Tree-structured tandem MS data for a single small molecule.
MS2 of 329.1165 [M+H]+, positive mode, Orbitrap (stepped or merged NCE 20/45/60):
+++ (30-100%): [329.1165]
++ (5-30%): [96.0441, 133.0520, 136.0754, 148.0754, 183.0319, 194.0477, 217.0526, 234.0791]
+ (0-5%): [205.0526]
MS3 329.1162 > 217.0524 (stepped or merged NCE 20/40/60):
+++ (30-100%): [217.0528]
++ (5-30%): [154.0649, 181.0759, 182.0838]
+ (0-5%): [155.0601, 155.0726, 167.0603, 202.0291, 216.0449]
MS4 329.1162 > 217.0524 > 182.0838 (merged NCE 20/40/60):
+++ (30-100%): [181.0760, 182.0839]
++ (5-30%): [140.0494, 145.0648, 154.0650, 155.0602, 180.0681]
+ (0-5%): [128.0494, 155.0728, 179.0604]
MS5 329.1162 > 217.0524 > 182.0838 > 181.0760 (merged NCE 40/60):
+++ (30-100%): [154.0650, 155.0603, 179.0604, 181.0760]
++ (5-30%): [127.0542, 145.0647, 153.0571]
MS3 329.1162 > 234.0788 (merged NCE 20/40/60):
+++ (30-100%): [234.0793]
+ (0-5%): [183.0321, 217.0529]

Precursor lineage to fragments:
C17H18ClN4O+ -(C5H8N2O)-> C12H10ClN2+ -(Cl)-> C12H10N2+ -(H)-> C12H9N2+
C17H18ClN4O+ -(C5H5NO)-> C12H13ClN3+
Formula: C17H17ClN4O
Smiles: c1(N2CC(COc3cccnc3)C2)nc(C)c(Cl)c(C)c1C#N
Name: 5-chloro-4,6-dimethyl-2-{3-[(pyridin-3-yloxy)methyl]azetidin-1-yl}pyridine-3-carbonitrile
